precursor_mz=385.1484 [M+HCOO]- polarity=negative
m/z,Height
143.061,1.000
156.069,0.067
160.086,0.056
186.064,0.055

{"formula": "C16H19F3N4O", "precursor_ion": "C17H20F3N4O3-", "fragments": "160.086 C9H10N3-, 143.061 C9H7N2-", "rdbe": "8", "groups": "urea, benzene ring, piperidine, imidazole, trifluoromethyl", "smiles": "C1CC(C(F)(F)F)CN(C(=O)NC(C)c2nc3ccccc3[nH]2)C1", "name": "N-[1-(1H-1,3-benzodiazol-2-yl)ethyl]-3-(trifluoromethyl)piperidine-1-carboxamide", "instrument": "Bruker timsTOF Pro 2", "collision_energy": "40 eV", "ccs": "257.6"}
